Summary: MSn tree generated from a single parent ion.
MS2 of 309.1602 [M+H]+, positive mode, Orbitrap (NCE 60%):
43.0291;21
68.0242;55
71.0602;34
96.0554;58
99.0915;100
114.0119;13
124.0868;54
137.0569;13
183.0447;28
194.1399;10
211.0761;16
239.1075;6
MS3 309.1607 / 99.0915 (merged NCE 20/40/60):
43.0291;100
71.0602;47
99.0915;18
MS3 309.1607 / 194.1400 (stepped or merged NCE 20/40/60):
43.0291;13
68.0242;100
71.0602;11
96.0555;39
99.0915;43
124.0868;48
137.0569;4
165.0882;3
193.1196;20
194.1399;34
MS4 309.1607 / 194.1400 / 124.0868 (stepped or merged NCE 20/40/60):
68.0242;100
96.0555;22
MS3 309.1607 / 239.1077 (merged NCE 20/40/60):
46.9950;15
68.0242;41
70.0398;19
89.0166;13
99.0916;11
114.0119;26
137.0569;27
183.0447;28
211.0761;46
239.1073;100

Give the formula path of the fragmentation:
C12H21N8S+, minus C3H5N3S gives C9H16N5+
Q: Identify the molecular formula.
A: C12H20N8S
Q: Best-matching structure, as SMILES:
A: CCNc1nc(N(CC)CC)nc(-n2cnc(SC)n2)n1
Q: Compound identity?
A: N2,N2,N4-TRIETHYL-6-[3-(METHYLSULFANYL)-1H-1,2,4-TRIAZOL-1-YL]-1,3,5-TRIAZINE-2,4-DIAMINE
